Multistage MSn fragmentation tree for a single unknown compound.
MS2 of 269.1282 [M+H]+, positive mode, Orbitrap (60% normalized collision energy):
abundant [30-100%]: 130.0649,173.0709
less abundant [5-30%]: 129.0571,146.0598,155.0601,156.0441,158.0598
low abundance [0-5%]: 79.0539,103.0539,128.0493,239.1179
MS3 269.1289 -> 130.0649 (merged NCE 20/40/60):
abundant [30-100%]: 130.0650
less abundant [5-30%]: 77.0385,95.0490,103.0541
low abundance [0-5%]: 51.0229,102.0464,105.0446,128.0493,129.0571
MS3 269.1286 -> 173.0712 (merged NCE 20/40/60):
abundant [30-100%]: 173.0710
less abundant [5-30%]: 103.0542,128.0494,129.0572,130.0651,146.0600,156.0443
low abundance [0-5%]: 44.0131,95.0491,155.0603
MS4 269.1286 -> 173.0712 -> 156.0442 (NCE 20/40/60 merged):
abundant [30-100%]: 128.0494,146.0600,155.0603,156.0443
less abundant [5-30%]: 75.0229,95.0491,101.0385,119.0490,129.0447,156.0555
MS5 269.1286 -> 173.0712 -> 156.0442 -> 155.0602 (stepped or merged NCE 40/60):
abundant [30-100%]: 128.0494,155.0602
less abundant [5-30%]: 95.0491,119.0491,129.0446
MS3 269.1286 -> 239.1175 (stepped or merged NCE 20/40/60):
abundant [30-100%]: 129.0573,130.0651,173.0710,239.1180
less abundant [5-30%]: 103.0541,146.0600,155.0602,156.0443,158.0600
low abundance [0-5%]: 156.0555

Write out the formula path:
C16H17N2O2+ -(C7H9NO2)-> C9H8N+
C16H17N2O2+ -(C6H8O)-> C10H9N2O+ -(H3N)-> C10H6NO+
C16H17N2O2+ -(CH2O)-> C15H15N2O+
Q: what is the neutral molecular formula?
C16H16N2O2
Suggested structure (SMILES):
O=C(NC1C=CC(CO)C1)c1cccc2cnccc12
